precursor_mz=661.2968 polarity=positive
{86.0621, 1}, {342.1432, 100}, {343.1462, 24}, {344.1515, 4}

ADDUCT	[2M+Na]+
FORMULA	C16H21N3O4
FRAGMENTS	342.1432 C16H21N3NaO4+
SMILES	c1coc(CCC(=O)N2CCOCC2c2nnc(C(C)C)o2)c1
INSTRUMENT	Bruker timsTOF Pro 2
COLLISION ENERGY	40 eV
CCS	244.5
